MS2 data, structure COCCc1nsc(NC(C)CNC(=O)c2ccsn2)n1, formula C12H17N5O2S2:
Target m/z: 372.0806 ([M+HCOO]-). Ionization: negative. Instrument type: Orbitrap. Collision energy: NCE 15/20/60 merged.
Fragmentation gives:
#Peak m/z  Height  label
44.9977  0.043
50.0031  0.147
83.9908  0.606  C3H2NS-
326.0749  1.000  C12H16N5O2S2-
